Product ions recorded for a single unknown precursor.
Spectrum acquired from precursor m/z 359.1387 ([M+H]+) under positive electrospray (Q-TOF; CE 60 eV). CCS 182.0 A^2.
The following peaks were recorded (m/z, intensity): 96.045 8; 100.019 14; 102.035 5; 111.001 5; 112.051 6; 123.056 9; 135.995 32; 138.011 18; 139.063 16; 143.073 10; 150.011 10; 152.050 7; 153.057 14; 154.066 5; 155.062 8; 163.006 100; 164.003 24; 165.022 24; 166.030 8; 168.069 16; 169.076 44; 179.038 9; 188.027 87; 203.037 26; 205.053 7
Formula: C17H19ClN6O
Smiles: CN(Cc1cc(=O)[nH]c(N)n1)C1CCN(c2cc(Cl)ccc2C#N)C1
